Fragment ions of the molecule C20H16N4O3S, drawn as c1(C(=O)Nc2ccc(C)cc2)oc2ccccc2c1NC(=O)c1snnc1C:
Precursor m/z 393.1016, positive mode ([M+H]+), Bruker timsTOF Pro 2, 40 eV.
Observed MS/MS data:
# Intense (>30%)
186.0194 [C10H4NO3+]
# Moderate (5-30%)
98.9907 / 106.0654 [C7H8N+] / 108.0815 [C7H10N+] / 130.0298 [C8H4NO+] / 134.0606 [C8H8NO+] / 160.0403 [C9H6NO2+] / 170.0608 / 198.0552 / 199.0636 / 202.0330 / 230.0277 / 232.0435 / 275.0825 [C17H11N2O2+] / 286.0285 [C13H8N3O3S+] / 293.0927 [C17H13N2O3+]
Ion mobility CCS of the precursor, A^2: 197.9
